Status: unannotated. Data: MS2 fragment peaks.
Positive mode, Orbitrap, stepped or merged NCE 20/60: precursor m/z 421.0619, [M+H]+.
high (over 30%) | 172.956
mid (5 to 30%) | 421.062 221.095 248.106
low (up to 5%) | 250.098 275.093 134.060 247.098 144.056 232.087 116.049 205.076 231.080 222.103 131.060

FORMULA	C22H14Cl2N4O
SMILES	O=C(Nc1ccc2[nH]nc(-c3ccc4[nH]ccc4c3)c2c1)c1c(Cl)cccc1Cl
NAME	MD2-TLR4-IN-1
